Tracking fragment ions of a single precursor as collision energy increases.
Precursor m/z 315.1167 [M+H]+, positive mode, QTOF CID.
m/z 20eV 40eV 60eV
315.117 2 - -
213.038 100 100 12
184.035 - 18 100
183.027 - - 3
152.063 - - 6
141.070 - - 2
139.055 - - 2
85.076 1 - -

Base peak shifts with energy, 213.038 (C13H9OS+) first, then 184.035 (C12H8S+) at the top of the ramp.
Formula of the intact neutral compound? C17H18N2O2S. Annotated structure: C(N)(=O)CCCNC(=O)c1ccccc1Sc1ccccc1.
